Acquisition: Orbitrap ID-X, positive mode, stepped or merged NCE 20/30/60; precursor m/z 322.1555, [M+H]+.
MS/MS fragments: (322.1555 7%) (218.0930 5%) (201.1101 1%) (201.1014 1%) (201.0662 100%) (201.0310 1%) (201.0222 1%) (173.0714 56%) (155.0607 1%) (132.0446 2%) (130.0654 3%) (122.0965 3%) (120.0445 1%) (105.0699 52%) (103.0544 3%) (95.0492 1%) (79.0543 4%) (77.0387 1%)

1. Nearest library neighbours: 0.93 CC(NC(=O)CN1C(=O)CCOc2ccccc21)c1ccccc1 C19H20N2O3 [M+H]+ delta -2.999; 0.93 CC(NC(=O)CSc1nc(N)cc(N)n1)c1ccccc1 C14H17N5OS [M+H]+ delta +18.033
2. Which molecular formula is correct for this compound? C19H19N3O2
3. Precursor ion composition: C19H20N3O2+
4. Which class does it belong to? Organoheterocyclic compounds > Diazanaphthalenes > Benzodiazines
5. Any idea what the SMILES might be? CC(NC(=O)CCc1nc2ccccc2c(=O)[nH]1)c1ccccc1
